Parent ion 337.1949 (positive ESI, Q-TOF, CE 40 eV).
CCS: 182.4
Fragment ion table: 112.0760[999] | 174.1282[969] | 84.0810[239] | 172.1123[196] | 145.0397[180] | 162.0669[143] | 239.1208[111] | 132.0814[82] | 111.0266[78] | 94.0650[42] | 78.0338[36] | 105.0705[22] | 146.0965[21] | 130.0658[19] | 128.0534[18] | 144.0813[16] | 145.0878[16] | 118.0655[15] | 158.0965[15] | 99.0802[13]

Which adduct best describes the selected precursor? [M+H]+
What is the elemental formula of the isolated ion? C18H29N2O2S+
Interpret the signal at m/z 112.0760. C6H10NO+
Single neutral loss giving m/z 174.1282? C6H13NO2S
From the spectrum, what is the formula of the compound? C18H28N2O2S
Rings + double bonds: 6
Please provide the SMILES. CC(C)(C)CC(=O)N1CCC(C(=O)NCCc2cccs2)CC1
